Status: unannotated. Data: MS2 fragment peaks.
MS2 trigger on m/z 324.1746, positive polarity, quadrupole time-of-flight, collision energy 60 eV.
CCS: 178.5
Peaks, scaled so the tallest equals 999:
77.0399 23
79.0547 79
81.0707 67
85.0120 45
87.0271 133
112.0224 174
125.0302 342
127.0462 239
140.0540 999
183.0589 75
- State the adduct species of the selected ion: [M+H]+
- Annotate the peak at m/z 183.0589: C8H11N2OS+
- Deduce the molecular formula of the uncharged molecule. C16H25N3O2S
- Notes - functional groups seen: urea; thiazole
- Structure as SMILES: CCc1cnc(CCNC(=O)N2CCOCC3(CCC3)C2)s1
